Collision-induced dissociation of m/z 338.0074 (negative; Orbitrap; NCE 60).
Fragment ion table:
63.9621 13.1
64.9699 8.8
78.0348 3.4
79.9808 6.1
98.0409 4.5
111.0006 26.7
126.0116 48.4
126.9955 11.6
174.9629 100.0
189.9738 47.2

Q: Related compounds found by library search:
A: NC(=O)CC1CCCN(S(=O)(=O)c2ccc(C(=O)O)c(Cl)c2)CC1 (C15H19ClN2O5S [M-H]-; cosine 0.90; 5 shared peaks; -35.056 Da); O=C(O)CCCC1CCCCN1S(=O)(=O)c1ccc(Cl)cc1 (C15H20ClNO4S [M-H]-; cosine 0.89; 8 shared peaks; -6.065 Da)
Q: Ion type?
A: [M-H]-
Q: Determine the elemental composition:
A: C12H12ClF2NO4S
Q: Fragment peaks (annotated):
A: 189.9738 C6H5ClNO2S-; 174.9629 C6H4ClO2S-; 126.9955 C6H4ClO-; 111.0006 C6H4Cl-; 63.9621 O2S-
Q: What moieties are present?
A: carboxylic acid; sulfonamide; benzene ring; aryl chloride
Q: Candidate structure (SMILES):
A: O=C(O)c1ccc(S(=O)(=O)NC2CCC(F)(F)C2)c(Cl)c1
